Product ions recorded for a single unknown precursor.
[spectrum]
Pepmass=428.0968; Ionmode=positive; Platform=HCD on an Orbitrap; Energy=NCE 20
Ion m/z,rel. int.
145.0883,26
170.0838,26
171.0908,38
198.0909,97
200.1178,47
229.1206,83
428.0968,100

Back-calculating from [M+H]+, 428.0968 - 1.0073 yields a neutral mass of 427.0895 Da.
Elemental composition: C21H22BrN3O2, 0.0 ppm, RDBE 12.
Subformula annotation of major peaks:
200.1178 C12H14N3+, loss of C9H9BrO2
171.0908 C11H11N2+, loss of C10H12BrNO2
170.0838 C11H10N2+, loss of C10H13BrNO2
145.0883 C10H11N+, loss of C11H12BrN2O2
The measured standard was 2-(4-bromo-2,6-dimethylphenoxy)-N'-[(E)-(1,2-dimethyl-1H-indol-3-yl)methylidene]acetohydrazide (C21H22BrN3O2), SMILES Cc1cc(Br)cc(C)c1OCC(=O)NN=Cc1c(C)n(C)c2ccccc12.
Record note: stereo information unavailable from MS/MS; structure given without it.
